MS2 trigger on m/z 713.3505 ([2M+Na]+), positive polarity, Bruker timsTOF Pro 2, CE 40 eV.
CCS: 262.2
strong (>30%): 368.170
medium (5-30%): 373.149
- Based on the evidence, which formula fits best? C17H23N5O3
- Identify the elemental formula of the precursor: C34H46N10NaO6+
- For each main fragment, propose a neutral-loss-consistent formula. 368.170 C17H23N5NaO3+
